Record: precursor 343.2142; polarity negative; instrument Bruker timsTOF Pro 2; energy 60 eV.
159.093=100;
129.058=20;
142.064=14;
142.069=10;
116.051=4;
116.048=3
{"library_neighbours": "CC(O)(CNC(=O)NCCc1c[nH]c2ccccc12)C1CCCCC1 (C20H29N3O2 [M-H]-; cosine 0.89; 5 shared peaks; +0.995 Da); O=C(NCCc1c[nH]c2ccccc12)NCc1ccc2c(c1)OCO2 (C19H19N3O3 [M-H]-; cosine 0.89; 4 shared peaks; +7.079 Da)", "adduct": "[M-H]-", "candidate_formulas": "C19H28N4O2 (+0.7 ppm), C14H31F3N4S (-2.0 ppm), C18H33ClN2O2 (-4.6 ppm), C18H32O6 (+4.6 ppm), C16H32N4O2S (-9.1 ppm); 23 CHNOPSFCl formulas within 10 ppm", "formula": "C19H28N4O2", "precursor_ion": "C19H27N4O2-", "fragments": "159.093 C10H11N2-; 129.058 C9H7N-; 116.051 C8H6N-", "smiles": "CC(C)(CNC(=O)NCCc1c[nH]c2ccccc12)N1CCOCC1", "name": "3-[2-(1H-indol-3-yl)ethyl]-1-[2-methyl-2-(morpholin-4-yl)propyl]urea"}
